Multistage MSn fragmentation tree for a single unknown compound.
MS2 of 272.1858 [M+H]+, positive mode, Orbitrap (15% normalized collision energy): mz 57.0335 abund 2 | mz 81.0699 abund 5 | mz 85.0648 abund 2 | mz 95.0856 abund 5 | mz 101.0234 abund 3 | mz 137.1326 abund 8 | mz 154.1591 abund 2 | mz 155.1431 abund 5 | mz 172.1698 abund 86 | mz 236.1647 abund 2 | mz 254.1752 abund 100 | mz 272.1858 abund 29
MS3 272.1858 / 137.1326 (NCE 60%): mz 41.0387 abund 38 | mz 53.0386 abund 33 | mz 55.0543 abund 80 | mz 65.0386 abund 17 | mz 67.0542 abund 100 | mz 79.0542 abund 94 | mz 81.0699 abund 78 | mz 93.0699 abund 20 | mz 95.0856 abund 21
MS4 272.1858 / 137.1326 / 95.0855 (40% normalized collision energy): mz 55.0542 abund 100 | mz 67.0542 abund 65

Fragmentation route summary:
C14H26NO4+, minus C4H9NO4 gives C10H17+, minus C3H6 gives C7H11+
{"formula": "C14H25NO4", "class": "Fatty Acyls / Fatty amides", "smiles": "CCCCCCCC(=O)C(C)NC(=O)CCC(=O)O"}
